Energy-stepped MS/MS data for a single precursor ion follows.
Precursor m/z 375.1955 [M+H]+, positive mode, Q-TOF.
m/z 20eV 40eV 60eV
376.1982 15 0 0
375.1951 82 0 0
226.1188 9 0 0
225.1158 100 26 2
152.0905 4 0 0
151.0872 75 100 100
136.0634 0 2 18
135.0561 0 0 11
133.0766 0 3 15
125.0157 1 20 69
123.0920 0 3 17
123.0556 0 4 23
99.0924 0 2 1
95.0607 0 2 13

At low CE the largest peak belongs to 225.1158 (C12H18ClN2+); by high CE, 151.0872 (C8H11N2O+) is largest.
1. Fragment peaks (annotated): 225.1158 C12H18ClN2+; 151.0872 C8H11N2O+; 135.0561 C7H7N2O+; 133.0766 C8H9N2+; 125.0157 C7H6Cl+; 123.0920 C7H11N2+; 123.0556 C6H7N2O+; 95.0607 C5H7N2+
2. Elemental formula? C20H27ClN4O
3. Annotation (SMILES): Cc1n[nH]c(C(C)C)c1C(=O)N1CCCN(Cc2ccc(Cl)cc2)CC1
